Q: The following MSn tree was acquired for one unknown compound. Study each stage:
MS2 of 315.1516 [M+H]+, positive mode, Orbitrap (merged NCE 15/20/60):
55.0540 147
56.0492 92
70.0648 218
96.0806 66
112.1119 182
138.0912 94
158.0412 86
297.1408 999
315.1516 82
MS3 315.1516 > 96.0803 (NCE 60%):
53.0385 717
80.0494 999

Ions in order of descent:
C15H21F2N2O3+ -(C9H11F2NO3)-> C6H10N+
MolecularFormula: C15H20F2N2O3. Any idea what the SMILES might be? CCC1(O)CCN(C(=O)Nc2cc(F)c(F)cc2OC)CC1.
